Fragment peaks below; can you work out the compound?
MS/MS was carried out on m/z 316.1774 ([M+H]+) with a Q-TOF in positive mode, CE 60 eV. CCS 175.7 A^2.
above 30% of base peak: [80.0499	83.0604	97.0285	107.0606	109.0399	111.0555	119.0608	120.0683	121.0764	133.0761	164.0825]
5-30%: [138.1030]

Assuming [M+H]+, subtracting the adduct gives 316.1774 - 1.0073 = 315.1701 Da for the neutral.
Entry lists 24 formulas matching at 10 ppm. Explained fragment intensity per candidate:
C13H22FN5O3 -1.7 ppm, 100%
C16H21N5O2 +1.9 ppm, 100%
C14H26N3O3P -3.3 ppm, 100%
C13H25N5O2S -8.8 ppm, 100%
Result: C16H21N5O2 (+1.9 ppm, RDBE 9). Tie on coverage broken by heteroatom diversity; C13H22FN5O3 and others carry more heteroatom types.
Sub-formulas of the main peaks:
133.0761 C8H9N2+, loss of C8H13N3O2
121.0764 C7H9N2+, loss of C9H13N3O2
111.0555 C5H7N2O+, loss of C11H15N3O
109.0399 C5H5N2O+, loss of C11H17N3O
97.0285 C5H5O2+, loss of C11H17N5
Each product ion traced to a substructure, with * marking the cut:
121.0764 *c1cc(CC)nc(C)n1
111.0555 *OC(*)c1nccn1C
109.0399 *OC(*)c1nccn1C
97.0285 *C(=O)C1CCOC1*
Taken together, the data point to CCc1cc(NC(=O)C2CCOC2c2nccn2C)nc(C)n1 (C16H21N5O2).
